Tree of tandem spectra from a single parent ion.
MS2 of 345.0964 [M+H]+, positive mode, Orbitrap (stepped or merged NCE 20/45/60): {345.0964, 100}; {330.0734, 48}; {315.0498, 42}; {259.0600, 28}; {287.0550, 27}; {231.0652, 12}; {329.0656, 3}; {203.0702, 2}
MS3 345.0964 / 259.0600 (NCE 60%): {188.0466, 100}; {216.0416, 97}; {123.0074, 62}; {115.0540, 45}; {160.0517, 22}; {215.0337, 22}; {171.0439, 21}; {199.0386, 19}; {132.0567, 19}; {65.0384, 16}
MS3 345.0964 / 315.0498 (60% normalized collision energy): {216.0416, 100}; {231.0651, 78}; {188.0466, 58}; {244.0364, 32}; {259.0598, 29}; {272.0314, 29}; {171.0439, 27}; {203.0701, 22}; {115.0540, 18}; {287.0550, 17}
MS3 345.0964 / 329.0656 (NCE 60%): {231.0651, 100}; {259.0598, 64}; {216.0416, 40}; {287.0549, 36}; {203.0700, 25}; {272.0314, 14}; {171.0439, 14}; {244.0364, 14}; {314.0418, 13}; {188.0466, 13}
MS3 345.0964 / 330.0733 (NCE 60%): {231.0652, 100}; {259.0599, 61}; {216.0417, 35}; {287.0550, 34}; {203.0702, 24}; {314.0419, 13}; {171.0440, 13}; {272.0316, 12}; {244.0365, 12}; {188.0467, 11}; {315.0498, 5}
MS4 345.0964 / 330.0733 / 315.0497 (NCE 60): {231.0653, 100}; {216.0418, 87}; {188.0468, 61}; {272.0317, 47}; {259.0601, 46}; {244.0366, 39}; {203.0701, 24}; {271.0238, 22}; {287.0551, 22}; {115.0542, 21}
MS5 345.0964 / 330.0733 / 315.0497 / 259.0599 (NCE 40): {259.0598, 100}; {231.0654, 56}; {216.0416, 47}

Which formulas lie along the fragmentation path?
C18H17O7+, minus C2H6 gives C16H11O7+
C18H17O7+, minus CH4 gives C17H13O7+
C18H17O7+, minus CH3 gives C17H14O7+, minus CH3 gives C16H11O7+, minus C2O2 gives C14H11O5+
Question: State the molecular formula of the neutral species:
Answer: C18H16O7
Question: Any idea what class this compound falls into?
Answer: Phenylpropanoids and polyketides > Flavonoids
Question: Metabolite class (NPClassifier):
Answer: Shikimates and Phenylpropanoids / Flavonoids
Question: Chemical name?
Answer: Ayanin
Question: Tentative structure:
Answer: COc1cc(O)c2c(=O)c(OC)c(-c3ccc(OC)c(O)c3)oc2c1
